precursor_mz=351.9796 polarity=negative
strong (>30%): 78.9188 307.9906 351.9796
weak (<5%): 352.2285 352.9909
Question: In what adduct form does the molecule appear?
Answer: [M-H]-
Question: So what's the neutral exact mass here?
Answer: 352.9874
Question: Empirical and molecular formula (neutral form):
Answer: C12H11BrF3NO3
Question: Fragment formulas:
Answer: 307.9906 C11H10BrF3NO-, 78.9188 Br-
Question: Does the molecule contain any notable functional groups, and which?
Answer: carboxylic acid, amide, benzene ring, trifluoromethyl, aryl bromide
Question: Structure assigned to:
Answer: 3-bromo-5-[(4,4,4-trifluorobutan-2-yl)carbamoyl]benzoic acid
Question: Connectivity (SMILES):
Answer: c1(C(=O)NC(C)CC(F)(F)F)cc(Br)cc(C(=O)O)c1
Question: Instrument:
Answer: Bruker timsTOF Pro 2
Question: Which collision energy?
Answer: stepped 20/40/60 eV
Question: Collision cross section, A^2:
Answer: 172.3
